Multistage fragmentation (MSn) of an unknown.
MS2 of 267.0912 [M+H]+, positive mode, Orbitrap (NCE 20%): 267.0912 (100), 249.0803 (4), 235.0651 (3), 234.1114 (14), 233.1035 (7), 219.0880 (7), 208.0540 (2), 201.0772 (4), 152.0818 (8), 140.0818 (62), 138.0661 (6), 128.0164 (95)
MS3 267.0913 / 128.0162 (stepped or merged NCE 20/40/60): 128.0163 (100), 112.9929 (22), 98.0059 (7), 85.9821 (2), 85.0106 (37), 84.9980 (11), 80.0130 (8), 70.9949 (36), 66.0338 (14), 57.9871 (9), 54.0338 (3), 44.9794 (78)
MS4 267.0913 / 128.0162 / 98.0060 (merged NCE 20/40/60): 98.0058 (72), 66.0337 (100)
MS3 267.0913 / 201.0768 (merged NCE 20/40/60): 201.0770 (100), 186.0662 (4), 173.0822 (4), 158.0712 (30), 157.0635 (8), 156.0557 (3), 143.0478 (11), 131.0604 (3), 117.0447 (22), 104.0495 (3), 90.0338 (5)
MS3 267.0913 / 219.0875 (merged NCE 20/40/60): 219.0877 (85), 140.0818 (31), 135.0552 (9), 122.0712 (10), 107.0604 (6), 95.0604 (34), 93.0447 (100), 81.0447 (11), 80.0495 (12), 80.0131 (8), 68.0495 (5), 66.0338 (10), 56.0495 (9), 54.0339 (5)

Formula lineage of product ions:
C11H15N4O2S+, minus C6H9N3O gives C5H6NOS+, minus CH2O gives C4H4NS+
C11H15N4O2S+, minus CH4S gives C10H11N4O2+
Question: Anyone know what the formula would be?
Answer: C11H14N4O2S
Question: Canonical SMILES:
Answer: COc1cc(CN(C)c2nccc(CO)n2)sn1
Question: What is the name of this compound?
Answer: (2-{[(3-methoxy-1,2-thiazol-5-yl)methyl](methyl)amino}pyrimidin-4-yl)methanol
